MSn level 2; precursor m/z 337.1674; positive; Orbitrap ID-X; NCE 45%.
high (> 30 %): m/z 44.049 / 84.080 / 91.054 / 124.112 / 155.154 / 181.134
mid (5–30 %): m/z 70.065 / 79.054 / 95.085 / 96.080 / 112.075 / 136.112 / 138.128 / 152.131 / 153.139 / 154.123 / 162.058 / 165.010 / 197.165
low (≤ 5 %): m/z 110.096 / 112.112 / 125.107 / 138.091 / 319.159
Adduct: [M+H]+
Candidate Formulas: C18H25ClN2O2 (-1.0 ppm), C16H29FO2S2 (+2.4 ppm), C11H25ClN8S (-3.0 ppm), C11H21F5N4O2 (+4.9 ppm); 21 CHNOPSFCl formulas within 5 ppm
Formula: C18H25ClN2O2
Smiles: CN1CCCC1C1CCCN1C(=O)CC(O)c1ccc(Cl)cc1
